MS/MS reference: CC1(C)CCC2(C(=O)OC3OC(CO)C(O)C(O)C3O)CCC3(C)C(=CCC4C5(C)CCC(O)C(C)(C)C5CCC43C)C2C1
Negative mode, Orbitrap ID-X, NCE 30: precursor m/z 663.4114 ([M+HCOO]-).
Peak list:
peak 455.3524 100, peak 207.0501 12, peak 44.9977 10, peak 59.0133 3, peak 101.0237 2
